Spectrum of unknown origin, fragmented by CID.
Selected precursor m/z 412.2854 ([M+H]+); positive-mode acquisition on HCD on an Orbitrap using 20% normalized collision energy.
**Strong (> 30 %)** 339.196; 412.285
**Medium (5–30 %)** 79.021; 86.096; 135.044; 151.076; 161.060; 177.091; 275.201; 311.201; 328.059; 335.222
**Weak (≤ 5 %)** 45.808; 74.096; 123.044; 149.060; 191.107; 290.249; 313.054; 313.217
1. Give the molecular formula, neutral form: C26H37NO3
2. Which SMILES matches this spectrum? CC(C)CNC(=O)C=CC=CCCCCCCCCC=Cc1ccc2c(c1)OCO2
3. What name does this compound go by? Brachystamide b
4. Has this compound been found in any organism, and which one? Piper retrofractum, Piper sarmentosum, Piper mullesua
